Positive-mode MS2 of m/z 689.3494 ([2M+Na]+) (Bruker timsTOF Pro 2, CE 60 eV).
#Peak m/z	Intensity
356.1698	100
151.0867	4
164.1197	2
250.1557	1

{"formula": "C16H23N5O3", "smiles": "COC1CC(c2nc(C)no2)N(C(=O)c2cc(C(C)(C)C)n[nH]2)C1"}
